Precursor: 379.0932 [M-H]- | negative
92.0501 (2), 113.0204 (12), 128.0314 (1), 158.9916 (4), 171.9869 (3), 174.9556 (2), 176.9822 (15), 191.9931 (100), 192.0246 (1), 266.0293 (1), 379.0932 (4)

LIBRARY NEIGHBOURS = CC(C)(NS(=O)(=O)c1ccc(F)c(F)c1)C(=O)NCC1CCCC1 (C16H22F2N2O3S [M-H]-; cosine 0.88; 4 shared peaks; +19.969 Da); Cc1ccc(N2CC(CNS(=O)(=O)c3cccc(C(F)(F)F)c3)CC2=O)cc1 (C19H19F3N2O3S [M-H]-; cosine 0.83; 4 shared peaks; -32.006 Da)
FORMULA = C18H18F2N2O3S
FRAGMENTS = 191.9931 C6H4F2NO2S-; 176.9822 C6H3F2O2S-; 113.0204 C6H3F2-
SMILES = O=C(Nc1ccccc1)C1CCN(S(=O)(=O)c2cccc(F)c2F)CC1
NAME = 1-(2,3-difluorobenzenesulfonyl)-N-phenylpiperidine-4-carboxamide
INSTRUMENT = Orbitrap ID-X
COLLISION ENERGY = NCE 30%
